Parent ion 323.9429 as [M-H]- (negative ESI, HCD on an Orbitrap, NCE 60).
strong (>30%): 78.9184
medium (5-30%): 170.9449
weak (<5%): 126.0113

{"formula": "C13H9BrClNO2", "fragments": "170.9449 C6H4BrO-; 126.0113 C6H5ClN-; 78.9184 Br-", "class": "Benzene and substituted derivatives / Anilides", "smiles": "O=C(Nc1ccc(Cl)cc1)c1cc(Br)ccc1O", "name": "5-Bromo-4'-chlorosalicylanilide"}
